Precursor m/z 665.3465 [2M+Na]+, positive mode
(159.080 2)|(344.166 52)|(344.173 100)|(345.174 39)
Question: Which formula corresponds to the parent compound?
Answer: C15H23N5O3
Question: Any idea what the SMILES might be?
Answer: C1CC(=O)N(C)C1C(=O)NC(CC(C)C)C(=O)Nc1cc[nH]n1
Question: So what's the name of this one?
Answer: 4-methyl-2-[(1-methyl-5-oxopyrrolidin-2-yl)formamido]-N-(1H-pyrazol-3-yl)pentanamide
Question: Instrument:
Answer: Bruker timsTOF Pro 2
Question: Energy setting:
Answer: 40 eV
Question: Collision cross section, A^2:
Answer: 248.4
